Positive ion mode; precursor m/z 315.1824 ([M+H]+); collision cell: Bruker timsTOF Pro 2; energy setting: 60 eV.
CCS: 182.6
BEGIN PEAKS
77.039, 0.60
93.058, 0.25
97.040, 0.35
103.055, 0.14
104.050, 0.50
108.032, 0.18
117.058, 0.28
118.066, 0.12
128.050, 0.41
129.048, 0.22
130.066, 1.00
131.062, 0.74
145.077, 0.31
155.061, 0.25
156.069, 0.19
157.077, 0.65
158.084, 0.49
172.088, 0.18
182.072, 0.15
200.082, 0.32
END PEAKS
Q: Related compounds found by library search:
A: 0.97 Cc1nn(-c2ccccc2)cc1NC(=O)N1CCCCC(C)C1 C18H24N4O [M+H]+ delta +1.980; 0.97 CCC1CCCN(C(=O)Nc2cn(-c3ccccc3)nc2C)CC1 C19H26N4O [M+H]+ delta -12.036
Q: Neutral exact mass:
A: 314.1743
Q: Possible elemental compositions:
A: C14H23FN4O3 (-0.9 ppm), C17H22N4O2 (+2.7 ppm), C9H27ClN8S (-5.3 ppm), C14H28F2O3S (+7.6 ppm); 27 CHNOPSFCl formulas within 10 ppm
Q: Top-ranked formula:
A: C17H22N4O2
Q: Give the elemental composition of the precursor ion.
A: C17H23N4O2+
Q: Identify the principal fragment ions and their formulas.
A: 158.084 C10H10N2+, 157.077 C10H9N2+, 128.050 C9H6N+, 104.050 C7H6N+, 77.039 C6H5+
Q: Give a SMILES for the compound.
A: c1cccc(-n2cc(NC(=O)N3CCCC(O)CC3)c(C)n2)c1
